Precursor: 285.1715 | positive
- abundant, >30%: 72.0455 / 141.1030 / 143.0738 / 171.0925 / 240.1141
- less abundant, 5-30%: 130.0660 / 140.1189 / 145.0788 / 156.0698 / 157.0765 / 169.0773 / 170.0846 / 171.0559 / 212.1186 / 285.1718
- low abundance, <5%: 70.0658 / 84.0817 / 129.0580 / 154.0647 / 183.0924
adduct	[M+H]+
neutral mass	284.1637
candidate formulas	C16H20N4O (+1.8 ppm), C16H28S2 (+3.5 ppm), C15H25ClN2O (-4.6 ppm), C11H20F4N4 (+6.4 ppm), C11H26FN2O3P (-8.0 ppm); 16 CHNOPSFCl formulas within 10 ppm
formula	C16H20N4O
fragments	240.1141 C14H14N3O+, 171.0925 C11H11N2+, 156.0698 C10H8N2+, 141.1030 C7H13N2O+, 72.0455 C3H6NO+
neutral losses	C2H7N (dimethylamine or ethylamine) to 240.1141
name	N,N-dimethyl-4-(quinolin-4-yl)piperazine-1-carboxamide
smiles	CN(C)C(=O)N1CCN(c2ccnc3ccccc23)CC1
instrument	Bruker timsTOF Pro 2
collision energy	40 eV
ccs	166.8
